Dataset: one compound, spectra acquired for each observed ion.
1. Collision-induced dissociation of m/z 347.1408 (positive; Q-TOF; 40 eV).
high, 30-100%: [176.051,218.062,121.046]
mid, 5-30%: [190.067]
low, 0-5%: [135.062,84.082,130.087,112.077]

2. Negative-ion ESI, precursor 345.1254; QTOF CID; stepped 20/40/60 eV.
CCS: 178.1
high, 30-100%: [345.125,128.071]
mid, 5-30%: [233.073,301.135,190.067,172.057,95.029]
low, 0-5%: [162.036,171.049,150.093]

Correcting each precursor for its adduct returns 346.1335 from 347.1408 as [M+H]+; 346.1327 from 345.1254 as [M-H]-.
formula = C18H19FN2O4
fragments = from the [M-H]- precursor, 301.135 C17H18FN2O2-; 233.073 C12H10FN2O2-; 190.067 C11H9FNO-; 172.057 C11H7FN-; 128.071 C6H10NO2-
smiles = CC1(C(=O)O)CCN(C(=O)CCc2ncc(-c3ccc(F)cc3)o2)C1
name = 1-{3-[5-(4-fluorophenyl)-1,3-oxazol-2-yl]propanoyl}-3-methylpyrrolidine-3-carboxylic acid
